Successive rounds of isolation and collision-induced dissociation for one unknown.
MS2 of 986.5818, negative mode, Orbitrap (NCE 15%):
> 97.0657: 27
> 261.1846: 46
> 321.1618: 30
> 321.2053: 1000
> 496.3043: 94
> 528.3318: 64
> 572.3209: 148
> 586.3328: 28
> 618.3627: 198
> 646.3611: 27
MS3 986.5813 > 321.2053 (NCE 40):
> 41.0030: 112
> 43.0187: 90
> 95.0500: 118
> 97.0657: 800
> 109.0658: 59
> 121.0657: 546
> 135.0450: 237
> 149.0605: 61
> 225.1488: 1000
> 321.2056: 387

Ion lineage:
C54H84NO15- -(C35H55NO11)-> C19H29O4-
Question: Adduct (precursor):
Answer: [M+HCOO]-
Question: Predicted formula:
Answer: C53H83NO13
Question: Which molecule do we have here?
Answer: Seco Rapamycin ethyl ester
Question: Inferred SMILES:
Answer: CCOC(=O)C1CCCCN1C(=O)C(=O)C1(O)OC(CC(OC)C(C)=CC=CC=CC(C)CC(C)C(=O)C(OC)C(O)C(C)=CC(C)C(=O)C=CC(C)CC2CCC(O)C(OC)C2)CCC1C
